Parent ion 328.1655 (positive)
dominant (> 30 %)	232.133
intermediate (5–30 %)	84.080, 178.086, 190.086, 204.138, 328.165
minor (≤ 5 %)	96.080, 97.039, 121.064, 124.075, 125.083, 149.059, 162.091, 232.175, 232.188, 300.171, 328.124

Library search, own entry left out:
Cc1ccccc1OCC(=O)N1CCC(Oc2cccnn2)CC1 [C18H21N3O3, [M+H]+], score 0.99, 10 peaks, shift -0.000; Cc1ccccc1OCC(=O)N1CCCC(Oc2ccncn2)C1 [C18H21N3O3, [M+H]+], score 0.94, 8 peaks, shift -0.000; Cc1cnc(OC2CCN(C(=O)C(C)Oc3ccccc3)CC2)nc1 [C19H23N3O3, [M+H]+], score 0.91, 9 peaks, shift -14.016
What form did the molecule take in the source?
[M+H]+
Give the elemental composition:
C18H21N3O3
Assign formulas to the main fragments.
232.133 C14H18NO2+; 204.138 C13H18NO+; 190.086 C11H12NO2+; 178.086 C10H12NO2+; 84.080 C5H10N+
What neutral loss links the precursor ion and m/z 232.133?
C4H4N2O
In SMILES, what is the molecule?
Cc1cccc(OCC(=O)N2CCC(Oc3cnccn3)CC2)c1
Instrument:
Orbitrap ID-X
Which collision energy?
NCE 15%
